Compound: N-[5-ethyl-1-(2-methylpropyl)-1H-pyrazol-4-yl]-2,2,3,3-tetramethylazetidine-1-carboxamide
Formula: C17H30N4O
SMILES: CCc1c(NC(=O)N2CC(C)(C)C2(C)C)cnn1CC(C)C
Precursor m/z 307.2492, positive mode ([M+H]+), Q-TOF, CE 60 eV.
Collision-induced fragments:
s [> 30 %]: 138.0668 [C6H8N3O+]; 110.0355
m [5–30 %]: 121.0398 [C6H5N2O+]; 82.0402; 95.0605 [C5H7N2+]; 123.0428
w [≤ 5 %]: 96.0684 [C5H8N2+]; 83.0604 [C4H7N2+]
